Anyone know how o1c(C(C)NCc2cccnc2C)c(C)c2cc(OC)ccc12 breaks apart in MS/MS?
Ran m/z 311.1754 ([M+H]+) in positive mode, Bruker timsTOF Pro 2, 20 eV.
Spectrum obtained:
5-30% | 268.134,294.151
above 30% of base peak | 204.103,189.092,311.176,108.081,106.066
CCS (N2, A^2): 168.3
